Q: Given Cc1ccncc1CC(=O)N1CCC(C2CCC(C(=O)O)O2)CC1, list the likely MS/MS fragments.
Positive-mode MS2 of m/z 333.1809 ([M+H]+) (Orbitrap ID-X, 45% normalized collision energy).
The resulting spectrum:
44.0495/3
106.0650/40
107.0729/9
108.0807/7
110.0964/3
134.0600/100
136.1120/3
152.0706/4
154.1225/52
163.0866/4
198.1125/6
200.1281/79
271.1810/2
287.1756/34
333.1809/26
